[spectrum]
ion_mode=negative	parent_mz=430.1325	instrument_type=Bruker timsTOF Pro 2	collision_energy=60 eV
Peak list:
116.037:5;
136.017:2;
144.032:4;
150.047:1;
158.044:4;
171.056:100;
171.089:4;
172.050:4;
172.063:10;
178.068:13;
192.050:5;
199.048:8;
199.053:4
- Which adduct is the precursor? [M+Cl]-
- Proposed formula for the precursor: C22H22ClFN3O3-
- Peak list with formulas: 178.068 C10H9FNO-; 171.056 C10H7N2O-
- Formula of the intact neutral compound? C22H22FN3O3
- Notes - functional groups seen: amide, methoxy, benzene ring, pyrrolidine, pyrimidine, aryl fluoride
- Proposed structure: COc1ccc(C2CCCN2C(=O)CCc2nc3ccccc3c(=O)[nH]2)cc1F
